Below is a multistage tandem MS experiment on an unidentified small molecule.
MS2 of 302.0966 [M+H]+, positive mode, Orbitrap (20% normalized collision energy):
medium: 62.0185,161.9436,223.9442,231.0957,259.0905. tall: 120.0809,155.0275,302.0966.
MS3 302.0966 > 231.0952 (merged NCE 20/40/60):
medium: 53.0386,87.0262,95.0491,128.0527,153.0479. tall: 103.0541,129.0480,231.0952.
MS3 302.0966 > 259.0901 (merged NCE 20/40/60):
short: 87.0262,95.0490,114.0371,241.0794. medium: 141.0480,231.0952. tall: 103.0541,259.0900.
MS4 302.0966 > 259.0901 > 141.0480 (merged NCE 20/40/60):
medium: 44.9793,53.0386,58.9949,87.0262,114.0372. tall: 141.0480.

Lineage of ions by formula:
C15H16N3O2S+ -(C2HNO2)-> C13H15N2S+
C15H16N3O2S+ -(CHNO)-> C14H15N2OS+ -(C8H6O)-> C6H9N2S+
1. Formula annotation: C15H15N3O2S
2. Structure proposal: Cc1nc(N2C(=O)NC(C)(c3ccccc3)C2=O)sc1C
